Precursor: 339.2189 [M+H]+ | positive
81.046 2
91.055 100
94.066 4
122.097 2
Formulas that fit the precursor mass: C20H26N4O (+2.8 ppm), C16H32ClFN2O2 (-5.9 ppm), C14H31ClN4O3 (+9.3 ppm); 24 CHNOPSFCl formulas within 10 ppm
What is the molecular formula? C20H26N4O
Exercise: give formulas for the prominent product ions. 94.066 C6H8N+; 91.055 C7H7+
Elucidated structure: O=C(Cn1cccn1)NCC1CN(Cc2ccccc2)CC12CCC2
Which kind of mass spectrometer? Bruker timsTOF Pro 2
Energy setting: 60 eV
Collision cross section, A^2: 181.9
